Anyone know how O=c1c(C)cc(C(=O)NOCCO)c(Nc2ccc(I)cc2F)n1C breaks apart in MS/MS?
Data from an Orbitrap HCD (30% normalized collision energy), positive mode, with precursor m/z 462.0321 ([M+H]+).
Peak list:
strong (>30%): 258.080
medium (5-30%): 257.072 273.091 384.984 399.996
weak (<5%): 109.045 229.077 230.085 364.966
